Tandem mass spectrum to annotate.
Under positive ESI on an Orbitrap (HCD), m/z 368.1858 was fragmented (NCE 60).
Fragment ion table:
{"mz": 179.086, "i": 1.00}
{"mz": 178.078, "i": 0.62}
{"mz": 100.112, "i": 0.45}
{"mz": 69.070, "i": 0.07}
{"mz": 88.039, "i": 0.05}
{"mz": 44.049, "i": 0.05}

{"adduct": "[M+H]+", "formula": "C22H25NO4", "smiles": "c12ccccc1C(COC(=O)N(C)C(C(=O)O)C(C)CC)c1ccccc1-2", "name": "Fmoc-N-Me-Ile-OH"}
